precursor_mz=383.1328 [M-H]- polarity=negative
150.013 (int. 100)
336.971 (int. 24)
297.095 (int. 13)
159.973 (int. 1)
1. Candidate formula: C22H24O4S
2. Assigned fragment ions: 297.095 C18H17O2S-
3. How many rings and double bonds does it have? 11
4. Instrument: Orbitrap ID-X
5. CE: NCE 20
